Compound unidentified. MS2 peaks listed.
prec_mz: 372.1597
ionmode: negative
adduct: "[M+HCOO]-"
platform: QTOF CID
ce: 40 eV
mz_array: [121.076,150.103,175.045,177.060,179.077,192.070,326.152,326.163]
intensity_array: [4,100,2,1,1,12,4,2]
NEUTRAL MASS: 327.1617
NEUTRAL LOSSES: CH2O2 (formic acid from the adduct) to 326.152
FORMULA: C15H25N3O3S
RDBE: 5
SMILES: O=S(=O)(CC1OCCC1(C)C)N1CCCC(c2ccn[nH]2)C1
